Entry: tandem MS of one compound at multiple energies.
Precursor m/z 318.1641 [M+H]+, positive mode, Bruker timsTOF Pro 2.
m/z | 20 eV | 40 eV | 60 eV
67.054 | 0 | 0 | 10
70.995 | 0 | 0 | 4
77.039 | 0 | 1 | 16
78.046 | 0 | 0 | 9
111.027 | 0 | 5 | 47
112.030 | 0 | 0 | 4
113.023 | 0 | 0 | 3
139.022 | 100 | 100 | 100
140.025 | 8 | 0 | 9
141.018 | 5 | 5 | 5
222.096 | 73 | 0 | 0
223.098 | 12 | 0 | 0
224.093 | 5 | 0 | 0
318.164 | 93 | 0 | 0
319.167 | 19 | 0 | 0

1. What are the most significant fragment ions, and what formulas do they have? 222.096 C12H16NOS+, 139.022 C7H7OS+, 111.027 C6H7S+, 67.054 C5H7+
2. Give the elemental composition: C17H23N3OS
3. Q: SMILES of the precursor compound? CCc1nccn1C1CCCN(C(=O)c2cc(C)sc2C)C1
